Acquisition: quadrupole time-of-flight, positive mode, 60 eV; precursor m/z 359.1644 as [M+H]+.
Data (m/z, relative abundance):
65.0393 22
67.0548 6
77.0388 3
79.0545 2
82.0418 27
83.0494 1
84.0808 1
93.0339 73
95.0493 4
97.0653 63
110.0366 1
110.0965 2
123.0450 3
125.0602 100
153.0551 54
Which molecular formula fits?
C16H26N2O5S
Substructure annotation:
ester, methoxy, tertiary amine, sulfonamide, piperidine, furan
Propose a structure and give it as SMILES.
COC(=O)c1oc(CN2CCCCC2CCNS(C)(=O)=O)cc1C
